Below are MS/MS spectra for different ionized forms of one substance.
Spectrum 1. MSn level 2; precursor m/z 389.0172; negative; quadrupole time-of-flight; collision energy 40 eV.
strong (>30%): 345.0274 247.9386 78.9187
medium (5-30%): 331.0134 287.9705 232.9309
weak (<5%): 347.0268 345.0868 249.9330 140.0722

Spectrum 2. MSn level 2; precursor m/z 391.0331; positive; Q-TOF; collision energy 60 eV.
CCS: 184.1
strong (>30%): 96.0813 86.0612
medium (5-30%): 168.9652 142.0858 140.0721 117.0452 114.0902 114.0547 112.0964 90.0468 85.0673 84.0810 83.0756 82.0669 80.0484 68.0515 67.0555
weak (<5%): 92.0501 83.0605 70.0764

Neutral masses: 390.0245 from 389.0172 as [M-H]-; 390.0258 from 391.0331 as [M+H]+.
formula	C14H19BrN2O4S
fragments	from the [M-H]- precursor, 345.0274 C13H18BrN2O2S-, 331.0134 C12H16BrN2O2S-, 287.9705 C10H11BrNO2S-, 247.9386 C7H7BrNO2S-, 78.9187 Br-
smiles	Cc1cc(Br)cc(S(=O)(=O)NC2CCN(CC(=O)O)CC2)c1
